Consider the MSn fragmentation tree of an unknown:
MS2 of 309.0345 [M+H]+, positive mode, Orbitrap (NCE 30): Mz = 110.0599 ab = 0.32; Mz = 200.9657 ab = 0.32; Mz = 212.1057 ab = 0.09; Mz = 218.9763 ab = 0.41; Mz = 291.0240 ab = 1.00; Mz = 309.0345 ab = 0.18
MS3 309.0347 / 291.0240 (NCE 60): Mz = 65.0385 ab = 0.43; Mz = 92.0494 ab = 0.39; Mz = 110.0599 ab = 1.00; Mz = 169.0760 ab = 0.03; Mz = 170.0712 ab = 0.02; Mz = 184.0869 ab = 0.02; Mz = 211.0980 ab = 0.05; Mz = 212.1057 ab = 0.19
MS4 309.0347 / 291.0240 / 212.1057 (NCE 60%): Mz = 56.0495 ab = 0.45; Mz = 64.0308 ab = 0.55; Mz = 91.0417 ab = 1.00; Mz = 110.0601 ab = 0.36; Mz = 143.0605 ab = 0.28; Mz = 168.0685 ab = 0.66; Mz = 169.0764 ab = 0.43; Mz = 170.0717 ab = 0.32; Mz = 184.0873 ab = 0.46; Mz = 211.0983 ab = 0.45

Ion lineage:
C12H14BrN4O+, minus H2O gives C12H12BrN4+, minus Br gives C12H12N4+
Q: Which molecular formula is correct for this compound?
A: C12H13BrN4O
Q: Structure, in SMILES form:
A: Cc1c(Br)c(C(=O)NCc2ccccn2)nn1C
